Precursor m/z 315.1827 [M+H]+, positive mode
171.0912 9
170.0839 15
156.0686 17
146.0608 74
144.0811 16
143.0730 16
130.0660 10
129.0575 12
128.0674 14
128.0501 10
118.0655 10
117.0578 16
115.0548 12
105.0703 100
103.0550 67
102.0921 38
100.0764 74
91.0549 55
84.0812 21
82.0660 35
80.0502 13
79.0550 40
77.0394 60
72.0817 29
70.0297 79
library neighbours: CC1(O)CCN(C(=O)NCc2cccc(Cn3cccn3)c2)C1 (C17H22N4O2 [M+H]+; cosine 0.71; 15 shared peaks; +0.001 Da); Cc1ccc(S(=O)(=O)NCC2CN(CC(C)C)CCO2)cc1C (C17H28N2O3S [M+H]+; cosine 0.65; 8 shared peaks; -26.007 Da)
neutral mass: 314.1743
formula: C17H22N4O2
fragments: 146.0608 C9H8NO+; 105.0703 C8H9+; 103.0550 C8H7+; 100.0764 C5H10NO+; 70.0297 C3H4NO+
smiles: CC1CN(C(=O)NCc2cccc(Cn3cccn3)c2)CCO1
instrument: Bruker timsTOF Pro 2
collision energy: 60 eV
ccs: 173.5
